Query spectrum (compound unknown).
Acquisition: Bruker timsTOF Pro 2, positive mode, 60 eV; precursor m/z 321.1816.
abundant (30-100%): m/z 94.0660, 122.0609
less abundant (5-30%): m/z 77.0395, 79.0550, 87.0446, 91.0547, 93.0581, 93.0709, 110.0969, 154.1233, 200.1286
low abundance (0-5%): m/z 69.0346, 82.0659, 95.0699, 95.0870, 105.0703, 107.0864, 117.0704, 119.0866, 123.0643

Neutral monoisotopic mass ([M+H]+): 321.1816 - 1.0073 = 320.1743 Da
Candidate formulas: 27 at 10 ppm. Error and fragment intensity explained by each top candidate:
C10H24N8O2S +0.1 ppm, 96%
C17H24N2O4 +2.2 ppm, 97%
C11H25N6O3P +5.5 ppm, 97%
C10H21FN8O3 +7.1 ppm, 97%
Fragment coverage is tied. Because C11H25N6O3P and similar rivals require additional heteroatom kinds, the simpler C17H24N2O4 is chosen (+2.2 ppm; RDBE 7).
Top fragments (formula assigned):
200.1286 C10H18NO3+, loss of C7H7NO
154.1233 C9H16NO+, loss of C8H9NO3
122.0609 C7H8NO+, loss of C10H17NO3
110.0969 C7H12N+, loss of C10H13NO4
94.0660 C6H8N+, loss of C11H17NO4
91.0547 C7H7+, loss of C10H18N2O4
77.0395 C6H5+, loss of C11H20N2O4
It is (2R,5S)-5-[1-(3,5-dimethyl-1H-pyrrole-2-carbonyl)piperidin-4-yl]oxolane-2-carboxylic acid, C17H24N2O4; SMILES string Cc1cc(C)c(C(=O)N2CCC(C3CCC(C(=O)O)O3)CC2)[nH]1.
